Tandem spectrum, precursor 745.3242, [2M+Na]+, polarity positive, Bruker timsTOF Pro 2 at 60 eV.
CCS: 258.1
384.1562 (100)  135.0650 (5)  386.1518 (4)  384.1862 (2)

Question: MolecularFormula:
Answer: C18H24ClN5O
Question: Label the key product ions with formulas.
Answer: 384.1562 C18H24ClN5NaO+; 135.0650 C4H8N4Na+
Question: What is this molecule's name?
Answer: 1-[2-(4-chlorophenyl)cycloheptyl]-3-methyl-3-[(4H-1,2,4-triazol-3-yl)methyl]urea
Question: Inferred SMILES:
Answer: CN(Cc1nnc[nH]1)C(=O)NC1CCCCCC1c1ccc(Cl)cc1
